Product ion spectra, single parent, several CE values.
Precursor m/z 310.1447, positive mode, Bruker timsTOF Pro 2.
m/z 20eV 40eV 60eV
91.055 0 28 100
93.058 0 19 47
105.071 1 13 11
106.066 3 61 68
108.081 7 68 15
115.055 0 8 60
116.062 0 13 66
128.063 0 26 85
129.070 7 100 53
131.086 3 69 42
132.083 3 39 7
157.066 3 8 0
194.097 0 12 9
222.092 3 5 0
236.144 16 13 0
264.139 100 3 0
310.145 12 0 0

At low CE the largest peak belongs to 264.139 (C18H18NO+); by high CE, 91.055 (C7H7+) is largest.
What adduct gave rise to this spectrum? [M+H]+
Product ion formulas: 264.139 C18H18NO+, 236.144 C17H18N+, 194.097 C14H12N+, 132.083 C9H10N+, 131.086 C10H11+, 129.070 C10H9+, 128.063 C10H8+, 116.062 C9H8+
Based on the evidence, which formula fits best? C19H19NO3
Structure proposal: O=C(O)Cc1cccc(NC(=O)Cc2cccc(C3CC3)c2)c1
Substance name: 2-{3-[2-(3-cyclopropylphenyl)acetamido]phenyl}acetic acid
